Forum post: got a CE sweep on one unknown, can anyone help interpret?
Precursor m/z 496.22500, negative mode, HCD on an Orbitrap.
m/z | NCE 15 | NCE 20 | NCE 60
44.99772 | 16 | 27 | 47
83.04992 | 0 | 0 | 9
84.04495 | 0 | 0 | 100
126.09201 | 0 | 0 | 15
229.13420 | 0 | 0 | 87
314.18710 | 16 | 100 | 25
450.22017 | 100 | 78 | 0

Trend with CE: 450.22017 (C26H29FN3O3-) dominant early, 84.04495 (C4H6NO-) dominant late.
Adduct	[M+HCOO]-
Fragments	450.22017 C26H29FN3O3-, 314.18710 C18H24N3O2-, 229.13420 C14H17N2O-, 126.09201 C7H12NO-, 84.04495 C4H6NO-
Formula	C26H30FN3O3
Smiles	C1CC(C(=O)NC(CN2CCCC2=O)c2ccccc2)CN(C(=O)Cc2ccc(F)cc2)C1
